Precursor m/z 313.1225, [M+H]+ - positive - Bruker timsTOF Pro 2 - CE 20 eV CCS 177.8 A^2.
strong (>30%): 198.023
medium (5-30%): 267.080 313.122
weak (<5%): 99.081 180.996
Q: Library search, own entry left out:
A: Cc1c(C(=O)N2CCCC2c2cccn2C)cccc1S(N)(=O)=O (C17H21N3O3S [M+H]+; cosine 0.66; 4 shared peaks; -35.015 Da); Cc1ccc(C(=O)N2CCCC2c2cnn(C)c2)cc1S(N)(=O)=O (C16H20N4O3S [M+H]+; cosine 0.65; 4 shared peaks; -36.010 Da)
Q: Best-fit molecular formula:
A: C14H20N2O4S
Q: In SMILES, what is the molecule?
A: CCOC1CC(NC(=O)c2cc(C)ccc2S(N)(=O)=O)C1
